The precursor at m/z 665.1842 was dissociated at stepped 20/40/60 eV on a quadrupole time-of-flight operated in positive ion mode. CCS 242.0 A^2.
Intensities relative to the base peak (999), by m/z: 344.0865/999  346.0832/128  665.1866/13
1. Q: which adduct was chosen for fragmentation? [2M+Na]+
2. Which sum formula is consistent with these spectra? C15H19N3OS2
3. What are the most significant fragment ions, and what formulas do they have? 344.0865 C15H19N3NaOS2+
